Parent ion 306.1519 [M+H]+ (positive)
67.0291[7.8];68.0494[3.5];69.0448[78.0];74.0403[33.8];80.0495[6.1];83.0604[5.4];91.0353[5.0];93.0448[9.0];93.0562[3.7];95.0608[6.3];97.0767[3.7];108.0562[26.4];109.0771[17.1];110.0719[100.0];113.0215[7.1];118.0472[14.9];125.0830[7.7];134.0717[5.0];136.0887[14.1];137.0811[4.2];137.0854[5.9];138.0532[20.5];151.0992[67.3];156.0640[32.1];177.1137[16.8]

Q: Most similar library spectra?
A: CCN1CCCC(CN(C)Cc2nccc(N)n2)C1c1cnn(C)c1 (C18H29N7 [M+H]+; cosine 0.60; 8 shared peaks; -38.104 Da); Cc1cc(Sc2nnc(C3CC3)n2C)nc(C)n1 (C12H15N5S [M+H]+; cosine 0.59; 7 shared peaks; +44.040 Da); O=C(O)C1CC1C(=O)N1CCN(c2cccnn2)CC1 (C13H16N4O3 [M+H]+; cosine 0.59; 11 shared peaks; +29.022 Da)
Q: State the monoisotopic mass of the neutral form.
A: 305.1463
Q: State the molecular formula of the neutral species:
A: C12H18F3N5O
Q: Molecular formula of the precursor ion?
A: C12H19F3N5O+
Q: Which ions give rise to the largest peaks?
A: 95.0608 C5H7N2+; 93.0448 C5H5N2+; 80.0495 C5H6N+
Q: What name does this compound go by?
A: 3-[4-(5,6-dimethyl-1,2,4-triazin-3-yl)piperazin-1-yl]-1,1,1-trifluoropropan-2-ol
Q: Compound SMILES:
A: OC(CN1CCN(c2nnc(C)c(C)n2)CC1)C(F)(F)F
Q: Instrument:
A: Bruker timsTOF Pro 2
Q: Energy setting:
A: 60 eV
Q: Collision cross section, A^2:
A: 168.4
